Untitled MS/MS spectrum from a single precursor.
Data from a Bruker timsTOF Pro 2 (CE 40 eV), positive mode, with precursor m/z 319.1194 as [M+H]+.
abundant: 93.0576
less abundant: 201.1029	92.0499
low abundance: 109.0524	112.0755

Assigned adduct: [M+H]+. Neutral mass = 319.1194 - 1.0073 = 318.1121 Da.
61 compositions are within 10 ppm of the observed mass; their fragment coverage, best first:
C11H14N10S -0.7 ppm, 100%
C18H14N4O2 +1.4 ppm, 100%
C12H20Cl2N6 -1.7 ppm, 100%
C13H15ClN8 +4.1 ppm, 100%
No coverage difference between C18H14N4O2 and C11H14N10S was observed; formula = C18H14N4O2 (+1.4 ppm, RDBE 14).
Fragment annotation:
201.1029 C12H13N2O+, loss of C6H2N2O
93.0576 C6H7N+, loss of C12H8N3O2
92.0499 C6H6N+, loss of C12H9N3O2
Matched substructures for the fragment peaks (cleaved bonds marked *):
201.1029 *Nc1cccc(OCc2ccncc2)c1
93.0576 *Cc1ccncc1
92.0499 *Cc1ccncc1
Identified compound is 4-cyano-N-{3-[(pyridin-4-yl)methoxy]phenyl}-1H-pyrrole-2-carboxamide; C18H14N4O2; N#Cc1c[nH]c(C(=O)Nc2cccc(OCc3ccncc3)c2)c1
